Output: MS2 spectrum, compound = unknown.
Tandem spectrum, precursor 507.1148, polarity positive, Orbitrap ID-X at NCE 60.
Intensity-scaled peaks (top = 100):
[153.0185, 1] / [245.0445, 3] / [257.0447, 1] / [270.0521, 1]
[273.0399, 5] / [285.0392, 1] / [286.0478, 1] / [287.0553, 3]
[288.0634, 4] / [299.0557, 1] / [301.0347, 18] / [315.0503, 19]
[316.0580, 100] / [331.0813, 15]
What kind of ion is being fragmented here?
[M+H]+
Best-fit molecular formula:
C23H22O13
Class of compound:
Flavonoid glycosides
Which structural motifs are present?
carboxylic acid; phenol; alcohol; methoxy; glycoside; benzene ring
Structural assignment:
COc1cc(-c2oc3cc(OC4OC(C(=O)O)C(O)C(O)C4O)cc(O)c3c(=O)c2OC)ccc1O
